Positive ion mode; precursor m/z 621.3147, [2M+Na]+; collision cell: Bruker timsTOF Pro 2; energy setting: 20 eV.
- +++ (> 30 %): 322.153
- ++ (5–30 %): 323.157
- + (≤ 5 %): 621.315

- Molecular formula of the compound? C17H21N3O2
- Identify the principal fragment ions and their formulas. 322.153 C17H21N3NaO2+
